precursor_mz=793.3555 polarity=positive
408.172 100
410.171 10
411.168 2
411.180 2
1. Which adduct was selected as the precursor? [2M+Na]+
2. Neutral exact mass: 385.1824
3. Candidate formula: C21H27N3O2S
4. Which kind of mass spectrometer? Bruker timsTOF Pro 2
5. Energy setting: 40 eV
6. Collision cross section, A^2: 268.7
